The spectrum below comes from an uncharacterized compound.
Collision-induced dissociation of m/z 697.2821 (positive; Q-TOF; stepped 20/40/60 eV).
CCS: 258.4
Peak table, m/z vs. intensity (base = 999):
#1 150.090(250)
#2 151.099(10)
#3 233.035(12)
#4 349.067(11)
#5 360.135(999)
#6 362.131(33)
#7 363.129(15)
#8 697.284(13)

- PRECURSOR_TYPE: [2M+Na]+
- MONOISOTOPIC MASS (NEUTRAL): 337.1460
- Which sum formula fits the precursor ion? C32H46N6NaO6S2+
- Label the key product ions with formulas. 360.135 C16H23N3NaO3S+, 150.090 C7H13NNaO+
- m/z 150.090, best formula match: C7H13NNaO+
- So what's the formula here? C16H23N3O3S
- Enter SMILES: O=C(Nc1ncc(C2CCOCC2)s1)N1CCCC12CCOC2
